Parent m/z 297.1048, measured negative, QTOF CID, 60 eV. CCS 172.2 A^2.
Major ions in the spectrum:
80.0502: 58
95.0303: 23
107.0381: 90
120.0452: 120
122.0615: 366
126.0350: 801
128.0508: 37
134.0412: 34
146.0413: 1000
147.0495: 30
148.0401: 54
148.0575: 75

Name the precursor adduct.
[M-H]-
Empirical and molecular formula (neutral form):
C17H15FN2O2
Proposed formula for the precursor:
C17H14FN2O2-
Q: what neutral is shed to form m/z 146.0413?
C8H9NO2
Degrees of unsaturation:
11
Elucidated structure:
Cc1ccc(NC(=O)Cc2c[nH]c3cc(F)ccc23)cc1O
